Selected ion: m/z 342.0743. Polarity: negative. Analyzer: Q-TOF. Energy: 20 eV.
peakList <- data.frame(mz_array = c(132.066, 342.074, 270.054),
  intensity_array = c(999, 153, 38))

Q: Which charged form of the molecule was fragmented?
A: [M-H]-
Q: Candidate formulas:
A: C15H18ClNO6 (-2.0 ppm), C8H14F5N3O6 (+3.8 ppm), C25H10FN (+5.4 ppm), C16H14ClN5O2 (-5.9 ppm), C11H22ClN3O3S2 (+7.2 ppm); 88 CHNOPSFCl formulas within 10 ppm
Q: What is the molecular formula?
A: C15H18ClNO6
Q: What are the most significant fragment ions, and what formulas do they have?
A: 270.054 C12H13ClNO4-, 132.066 C5H10NO3-
Q: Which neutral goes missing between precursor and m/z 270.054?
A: C3H4O2
Q: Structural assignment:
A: COCCN(CC(=O)O)C(=O)Cc1cc(Cl)c2c(c1)OCCO2
